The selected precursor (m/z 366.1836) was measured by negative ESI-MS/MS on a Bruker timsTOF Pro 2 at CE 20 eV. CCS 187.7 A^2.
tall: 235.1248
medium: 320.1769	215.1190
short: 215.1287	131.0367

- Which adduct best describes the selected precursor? [M+HCOO]-
- Empirical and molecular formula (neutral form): C17H24FN3O2
- Precursor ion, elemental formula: C18H25FN3O4-
- MS2 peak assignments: 320.1769 C17H23FN3O2-; 235.1248 C13H16FN2O-; 215.1190 C13H15N2O-
- Substructure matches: amide, urea, benzene ring, piperidine, aryl fluoride
- Any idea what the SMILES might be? CC(C)NC(=O)N1CCCC(C(=O)NCc2ccccc2F)C1
- Name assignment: N3-[(2-fluorophenyl)methyl]-N1-(propan-2-yl)piperidine-1,3-dicarboxamide
